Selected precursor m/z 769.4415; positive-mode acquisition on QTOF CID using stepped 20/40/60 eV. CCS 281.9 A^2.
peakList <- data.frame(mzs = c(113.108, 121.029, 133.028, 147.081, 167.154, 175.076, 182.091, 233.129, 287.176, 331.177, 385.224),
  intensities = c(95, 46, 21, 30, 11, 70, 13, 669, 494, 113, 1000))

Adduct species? [2M+H]+. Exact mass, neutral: 384.2161. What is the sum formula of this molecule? C21H28N4O3. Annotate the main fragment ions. 385.224 C21H29N4O3+, 331.177 C17H23N4O3+, 287.176 C17H23N2O2+, 233.129 C13H17N2O2+, 113.108 C6H13N2+. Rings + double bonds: 10. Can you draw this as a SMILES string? c1ccc(C(=O)N2CCN(C(C)c3nc(CC)no3)CC2)c(OCC2CC2)c1.
